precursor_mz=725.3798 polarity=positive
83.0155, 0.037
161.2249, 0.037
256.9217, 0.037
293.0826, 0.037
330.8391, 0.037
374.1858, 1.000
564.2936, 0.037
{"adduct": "[2M+Na]+", "neutral_mass": "351.1947", "formula": "C21H25N3O2", "smiles": "O=C(COc1ccc2c(c1)CCC2)N1CCN(Cc2ccccn2)CC1", "instrument": "Bruker timsTOF Pro 2", "collision_energy": "40 eV", "ccs": "284.0"}
